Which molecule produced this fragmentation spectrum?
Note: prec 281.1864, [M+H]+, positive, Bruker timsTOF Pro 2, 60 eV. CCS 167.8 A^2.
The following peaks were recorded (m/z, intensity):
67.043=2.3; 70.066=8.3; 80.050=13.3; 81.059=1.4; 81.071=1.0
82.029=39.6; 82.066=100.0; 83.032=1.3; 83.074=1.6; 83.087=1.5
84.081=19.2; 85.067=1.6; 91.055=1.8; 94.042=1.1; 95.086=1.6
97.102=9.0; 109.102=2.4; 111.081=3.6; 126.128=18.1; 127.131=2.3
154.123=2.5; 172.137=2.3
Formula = C15H24N2O3
Smiles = CCc1nocc1CN1CCC(C(C)(C)C(=O)O)CC1
